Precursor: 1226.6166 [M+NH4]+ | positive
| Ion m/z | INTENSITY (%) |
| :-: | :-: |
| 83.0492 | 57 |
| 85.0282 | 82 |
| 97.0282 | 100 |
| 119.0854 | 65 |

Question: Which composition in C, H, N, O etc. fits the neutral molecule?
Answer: C57H92O27
Question: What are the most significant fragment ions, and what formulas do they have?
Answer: 97.0282 C5H5O2+, 85.0282 C4H5O2+
Question: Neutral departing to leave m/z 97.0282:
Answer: C52H91NO25
Question: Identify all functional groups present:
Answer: ester, alcohol, glycoside
Question: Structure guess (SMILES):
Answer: CC1OC(OC2C(OC(=O)C34CCC(C)(C)CC3C3=CCC5C6(C)CC(O)C(OC7OC(CO)C(O)C(O)C7O)C(C)(CO)C6C(O)CC5(C)C3(C)CC4)OCC(O)C2O)C(O)C(O)C1OC1OCC(O)C(OC2OCC(O)(CO)C2O)C1O
Question: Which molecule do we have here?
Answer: Butyroside A
Question: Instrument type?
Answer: Orbitrap ID-X
Question: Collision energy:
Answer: 60% (normalized)
